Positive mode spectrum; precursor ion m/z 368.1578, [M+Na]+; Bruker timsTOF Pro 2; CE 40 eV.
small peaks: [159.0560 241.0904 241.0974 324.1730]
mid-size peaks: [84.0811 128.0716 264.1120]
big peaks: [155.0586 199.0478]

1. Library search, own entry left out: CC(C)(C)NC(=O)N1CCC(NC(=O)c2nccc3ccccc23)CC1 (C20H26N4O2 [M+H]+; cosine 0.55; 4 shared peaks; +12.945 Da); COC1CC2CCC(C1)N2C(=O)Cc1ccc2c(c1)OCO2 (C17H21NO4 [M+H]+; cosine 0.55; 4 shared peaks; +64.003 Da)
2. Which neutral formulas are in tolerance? C18H23N3O4 (-0.8 ppm), C15H27ClF3NO2 (+1.0 ppm), C10H27N5O6S (+1.1 ppm), C16H28FN3S2 (-6.6 ppm); 50 CHNOPSFCl formulas within 10 ppm
3. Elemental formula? C18H23N3O4
4. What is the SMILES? O=C(OC(C)C)N1CCC(OC(=O)c2cn3c(C)cccc3n2)CC1
